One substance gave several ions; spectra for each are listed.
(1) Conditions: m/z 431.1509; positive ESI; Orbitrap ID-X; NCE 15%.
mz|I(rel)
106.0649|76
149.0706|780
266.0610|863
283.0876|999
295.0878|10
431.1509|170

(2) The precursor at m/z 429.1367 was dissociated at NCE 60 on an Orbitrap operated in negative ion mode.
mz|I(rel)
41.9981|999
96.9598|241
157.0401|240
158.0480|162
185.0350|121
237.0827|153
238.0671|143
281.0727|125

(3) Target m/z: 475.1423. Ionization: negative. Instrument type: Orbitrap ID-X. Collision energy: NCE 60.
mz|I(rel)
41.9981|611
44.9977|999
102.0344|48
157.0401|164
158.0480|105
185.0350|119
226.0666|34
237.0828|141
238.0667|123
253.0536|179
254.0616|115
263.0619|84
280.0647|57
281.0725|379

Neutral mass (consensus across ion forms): 430.1436 from 431.1509 as [M+H]+; 430.1440 from 429.1367 as [M-H]-; 430.1441 from 475.1423 as [M+HCOO]-
FORMULA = C24H19FN4O3
FRAGMENTS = from the [M+H]+ precursor, 283.0876 C16H12FN2O2+; 266.0610 C16H9FNO2+; 149.0706 C8H9N2O+; 106.0649 C7H8N+
SMILES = NC(=O)Nc1ccc(CNC(=O)c2ccccc2-c2ncc(-c3ccc(F)cc3)o2)cc1
